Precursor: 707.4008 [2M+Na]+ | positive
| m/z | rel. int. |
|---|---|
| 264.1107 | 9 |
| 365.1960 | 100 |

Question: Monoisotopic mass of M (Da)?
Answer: 342.2056
Question: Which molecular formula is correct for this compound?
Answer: C19H26N4O2
Question: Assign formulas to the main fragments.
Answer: 264.1107 C14H15N3NaO+
Question: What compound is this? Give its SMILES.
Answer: CC1COCCN1C(=O)NCc1nccn1CCCc1ccccc1
Question: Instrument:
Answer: Bruker timsTOF Pro 2
Question: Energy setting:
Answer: 40 eV
Question: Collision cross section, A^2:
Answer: 271.7
